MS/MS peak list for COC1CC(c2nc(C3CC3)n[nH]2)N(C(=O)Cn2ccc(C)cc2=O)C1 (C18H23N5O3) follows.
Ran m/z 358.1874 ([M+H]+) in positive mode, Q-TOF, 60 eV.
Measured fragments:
ion 94.066: 100 = C6H8N+
ion 122.061: 59 = C7H8NO+
ion 110.072: 24 = C5H8N3+
ion 92.050: 21 = C6H6N+
ion 150.056: 12 = C8H8NO2+
ion 136.088: 6 = C7H10N3+
ion 160.088: 4 = C9H10N3+
ion 78.035: 3 = C5H4N+
CCS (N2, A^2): 182.8
